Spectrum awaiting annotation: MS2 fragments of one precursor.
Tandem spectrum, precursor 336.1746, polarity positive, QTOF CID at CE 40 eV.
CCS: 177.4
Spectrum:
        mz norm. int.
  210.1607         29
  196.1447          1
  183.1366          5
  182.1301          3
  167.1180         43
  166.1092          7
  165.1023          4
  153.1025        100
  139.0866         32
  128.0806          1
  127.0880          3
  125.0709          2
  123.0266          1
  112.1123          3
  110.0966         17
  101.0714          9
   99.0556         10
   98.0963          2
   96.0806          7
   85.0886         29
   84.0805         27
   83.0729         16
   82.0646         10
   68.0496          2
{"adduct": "[M+H]+", "neutral_mass": "335.1667", "formula": "C17H25N3O2S", "rdbe": "7", "groups": "tertiary amine; urea; benzene ring; piperidine", "smiles": "CN1CCN(C2CCN(CCS(=O)c3ccccc3)CC2)C1=O"}
